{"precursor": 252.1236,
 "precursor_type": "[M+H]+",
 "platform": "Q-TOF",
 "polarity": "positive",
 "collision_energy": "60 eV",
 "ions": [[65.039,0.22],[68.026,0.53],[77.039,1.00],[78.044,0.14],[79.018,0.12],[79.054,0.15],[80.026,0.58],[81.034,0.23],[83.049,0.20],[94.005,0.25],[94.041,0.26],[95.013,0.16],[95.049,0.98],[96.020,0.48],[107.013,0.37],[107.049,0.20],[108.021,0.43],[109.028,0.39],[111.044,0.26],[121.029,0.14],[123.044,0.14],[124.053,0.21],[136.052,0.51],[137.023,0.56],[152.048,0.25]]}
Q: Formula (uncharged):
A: C13H17NO4
Q: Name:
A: 8-methoxy-N-(propan-2-yl)-2,3-dihydro-1,4-benzodioxine-6-carboxamide
Q: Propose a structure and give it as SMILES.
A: C(C)(C)NC(=O)c1cc(OC)c2c(c1)OCCO2
